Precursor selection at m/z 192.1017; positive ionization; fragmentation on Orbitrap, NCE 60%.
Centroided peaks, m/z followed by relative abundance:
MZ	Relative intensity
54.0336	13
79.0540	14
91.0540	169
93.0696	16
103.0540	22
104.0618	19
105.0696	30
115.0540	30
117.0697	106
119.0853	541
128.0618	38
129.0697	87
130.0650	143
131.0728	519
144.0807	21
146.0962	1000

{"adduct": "[M+H]+", "neutral_mass": "191.0946", "precursor_ion": "C11H14NO2+", "fragments": "146.0962 C10H12N+, 131.0728 C9H9N+, 130.0650 C9H8N+, 129.0697 C10H9+, 128.0618 C10H8+, 119.0853 C9H11+, 117.0697 C9H9+, 91.0540 C7H7+", "neutral_losses": "CH2O2 (formic acid (or H2O + CO)) to 146.0962; C2H5NO2 (glycine) to 117.0697", "diagnostic_ions": "91.0540 = benzyl/tropylium", "formula": "C11H13NO2", "rdbe": "6", "groups": "carboxylic acid, secondary amine, benzene ring", "smiles": "Cc1cccc2c1CCNC2C(=O)O", "name": "5-methyl-1,2,3,4-tetrahydroisoquinoline-1-carboxylic acid"}
